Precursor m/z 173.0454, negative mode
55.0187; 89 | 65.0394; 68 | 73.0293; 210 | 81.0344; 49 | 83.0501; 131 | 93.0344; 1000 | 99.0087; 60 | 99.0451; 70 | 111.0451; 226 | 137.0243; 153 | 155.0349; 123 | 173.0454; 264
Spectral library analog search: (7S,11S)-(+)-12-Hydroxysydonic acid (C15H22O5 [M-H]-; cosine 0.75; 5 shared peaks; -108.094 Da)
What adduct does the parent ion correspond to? [M-H]-
Formula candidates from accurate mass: C7H10O5 (-0.8 ppm)
Which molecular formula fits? C7H10O5
What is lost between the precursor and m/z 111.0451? CH2O3
How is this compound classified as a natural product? Shikimates and Phenylpropanoids / Phenolic acids (C6-C1)
What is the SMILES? O=C(O)C1=CC(O)C(O)C(O)C1
What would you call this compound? shikimic acid
Which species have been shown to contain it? Prunus avium, Solanum lycopersicum, Saccharomyces cerevisiae, Pteridium aquilinum and 37 more
Instrument: Orbitrap ID-X, MSn scans merged into one pseudo-MS2
Which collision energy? NCE 15/20/40/60 merged
